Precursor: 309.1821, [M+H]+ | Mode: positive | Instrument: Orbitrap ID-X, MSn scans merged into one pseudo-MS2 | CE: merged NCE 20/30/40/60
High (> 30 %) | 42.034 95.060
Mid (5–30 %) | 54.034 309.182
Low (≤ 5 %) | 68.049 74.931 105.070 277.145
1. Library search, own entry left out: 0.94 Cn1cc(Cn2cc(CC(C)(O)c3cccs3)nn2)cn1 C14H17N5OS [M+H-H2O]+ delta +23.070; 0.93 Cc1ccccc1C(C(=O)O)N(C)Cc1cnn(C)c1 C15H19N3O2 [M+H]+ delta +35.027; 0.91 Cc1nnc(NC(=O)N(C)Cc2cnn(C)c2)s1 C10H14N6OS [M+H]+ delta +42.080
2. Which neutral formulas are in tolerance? C17H20N6 (-0.4 ppm), C19H23F3 (-1.2 ppm), C16H30ClFS (+2.4 ppm), C16H24N2O4 (+3.9 ppm), C16H24F4O (-4.9 ppm); 13 CHNOPSFCl formulas within 5 ppm
3. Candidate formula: C17H20N6
4. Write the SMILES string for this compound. c1nn(C)cc1CN1CCC2CN(c3ccc(C#N)cn3)CC21
